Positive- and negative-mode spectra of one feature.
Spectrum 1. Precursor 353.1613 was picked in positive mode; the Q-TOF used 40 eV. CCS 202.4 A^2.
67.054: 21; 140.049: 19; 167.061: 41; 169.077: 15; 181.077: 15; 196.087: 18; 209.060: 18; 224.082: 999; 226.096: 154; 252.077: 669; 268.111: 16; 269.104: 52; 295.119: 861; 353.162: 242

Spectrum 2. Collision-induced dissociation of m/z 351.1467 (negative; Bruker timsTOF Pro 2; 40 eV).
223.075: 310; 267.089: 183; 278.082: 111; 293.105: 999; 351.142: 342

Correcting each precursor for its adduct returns 352.1540 from 353.1613 as [M+H]+, 352.1540 from 351.1467 as [M-H]-.
Elemental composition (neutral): C19H20N4O3
Label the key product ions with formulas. from the [M+H]+ precursor, 295.119 C16H15N4O2+; 269.104 C14H13N4O2+; 252.077 C14H10N3O2+; 226.096 C13H12N3O+; 224.082 C13H10N3O+
Give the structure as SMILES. Cn1c(=O)[nH]c2ncc(-c3cccc(C(=O)NC4CC(C)(O)C4)c3)cc21
